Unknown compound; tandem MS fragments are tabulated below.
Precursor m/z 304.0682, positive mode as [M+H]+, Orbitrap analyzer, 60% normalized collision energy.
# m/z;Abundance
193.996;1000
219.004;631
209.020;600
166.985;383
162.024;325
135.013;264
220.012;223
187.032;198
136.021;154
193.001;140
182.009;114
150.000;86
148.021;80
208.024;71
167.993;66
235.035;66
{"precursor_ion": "C13H14N5S2+", "fragments": "219.004 C10H7N2S2+; 209.020 C9H9N2S2+; 193.996 C8H6N2S2+", "formula": "C13H13N5S2", "rdbe": "10", "groups": "aniline nitrogen; thioether; benzene ring; thiazole", "name": "4-(methylsulfanyl)-2-[3-(2H-1,2,3-triazol-2-yl)azetidin-1-yl]-1,3-benzothiazole", "smiles": "CSc1cccc2sc(N3CC(n4nccn4)C3)nc12"}
